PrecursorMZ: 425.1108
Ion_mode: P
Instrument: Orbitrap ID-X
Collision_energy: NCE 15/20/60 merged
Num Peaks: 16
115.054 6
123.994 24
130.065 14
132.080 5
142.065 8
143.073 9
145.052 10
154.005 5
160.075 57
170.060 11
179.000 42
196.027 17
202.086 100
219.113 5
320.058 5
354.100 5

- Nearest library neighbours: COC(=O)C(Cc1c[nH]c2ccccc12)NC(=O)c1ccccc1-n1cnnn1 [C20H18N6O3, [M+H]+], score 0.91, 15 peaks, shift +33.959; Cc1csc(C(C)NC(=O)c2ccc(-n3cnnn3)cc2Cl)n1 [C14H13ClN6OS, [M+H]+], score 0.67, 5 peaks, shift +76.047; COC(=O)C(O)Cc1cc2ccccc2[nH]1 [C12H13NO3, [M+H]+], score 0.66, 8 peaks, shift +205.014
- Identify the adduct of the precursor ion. [M+H]+
- Which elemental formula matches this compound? C20H17ClN6O3
- Looking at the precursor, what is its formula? C20H18ClN6O3+
- Fragmentation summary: 202.086 C12H12NO2+, 170.060 C11H8NO+, 160.075 C10H10NO+, 130.065 C9H8N+, 123.994 C6H3ClN+
- What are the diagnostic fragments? 130.065 = indolylmethyl (quinolinium)
- Which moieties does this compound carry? ester; amide; methoxy; benzene ring; indole; aryl chloride
- Please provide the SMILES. COC(=O)C(Cc1c[nH]c2ccccc12)NC(=O)c1ccc(Cl)cc1-n1cnnn1
